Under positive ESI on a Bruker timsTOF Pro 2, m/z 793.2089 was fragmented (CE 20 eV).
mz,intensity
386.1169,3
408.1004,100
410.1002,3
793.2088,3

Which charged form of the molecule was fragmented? [2M+Na]+
Deduce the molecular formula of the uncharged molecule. C19H19N3O4S
How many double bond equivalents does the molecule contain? 12
